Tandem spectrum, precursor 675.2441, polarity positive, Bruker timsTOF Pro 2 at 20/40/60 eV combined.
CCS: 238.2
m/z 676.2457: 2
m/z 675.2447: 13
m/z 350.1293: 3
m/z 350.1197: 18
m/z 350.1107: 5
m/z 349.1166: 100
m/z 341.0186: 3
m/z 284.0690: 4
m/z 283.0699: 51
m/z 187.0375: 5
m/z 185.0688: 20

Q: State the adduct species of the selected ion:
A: [2M+Na]+
Q: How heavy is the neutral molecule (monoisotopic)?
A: 326.1267
Q: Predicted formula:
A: C18H18N2O4
Q: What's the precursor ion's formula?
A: C36H36N4NaO8+
Q: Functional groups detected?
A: carboxylic acid; amide; nitrile; benzene ring
Q: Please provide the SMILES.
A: c1(OCC)ccc(C#N)cc1NC(=O)C1C2C=CC(C2)C1C(=O)O
